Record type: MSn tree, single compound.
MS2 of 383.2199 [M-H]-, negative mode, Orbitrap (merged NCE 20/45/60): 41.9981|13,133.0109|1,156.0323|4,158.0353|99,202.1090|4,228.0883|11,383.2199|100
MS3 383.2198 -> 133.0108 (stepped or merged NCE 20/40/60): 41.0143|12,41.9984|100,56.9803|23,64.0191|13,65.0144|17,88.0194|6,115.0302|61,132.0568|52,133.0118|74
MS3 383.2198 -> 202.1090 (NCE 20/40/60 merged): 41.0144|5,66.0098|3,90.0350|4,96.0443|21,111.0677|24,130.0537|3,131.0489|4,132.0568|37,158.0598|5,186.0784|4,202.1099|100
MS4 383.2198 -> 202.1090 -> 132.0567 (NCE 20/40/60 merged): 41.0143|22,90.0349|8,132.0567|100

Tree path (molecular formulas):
C20H27N6O2- -(C10H15NO2)-> C10H12N5-
Formula: C20H28N6O2
Smiles: CN(C)c1ncn(-c2cccc(NC(=O)N3CCC(C4CCOCC4)C3)c2)n1
